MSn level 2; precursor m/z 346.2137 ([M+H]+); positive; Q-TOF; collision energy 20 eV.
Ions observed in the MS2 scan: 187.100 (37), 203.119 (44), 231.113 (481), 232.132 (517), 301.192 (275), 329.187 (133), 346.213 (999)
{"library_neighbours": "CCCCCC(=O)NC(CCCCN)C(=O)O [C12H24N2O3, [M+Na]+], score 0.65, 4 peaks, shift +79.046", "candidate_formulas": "C19H27N3O3 (+3.4 ppm), C17H29F2N3S (+4.1 ppm), C16H31ClF3NO (+5.2 ppm), C13H28N7O2P (+6.4 ppm); 26 CHNOPSFCl formulas within 10 ppm", "formula": "C19H27N3O3", "fragments": "329.187 C19H25N2O3+, 301.192 C18H25N2O2+, 232.132 C14H18NO2+, 231.113 C13H15N2O2+, 203.119 C12H15N2O+", "neutral_losses": "H3N (ammonia) to 329.187, CH3NO (formamide (or NH3 + CO)) to 301.192", "smiles": "CC1CN(Cc2ccc(C(=O)N3CCCC3C(N)=O)cc2)CC(C)O1"}
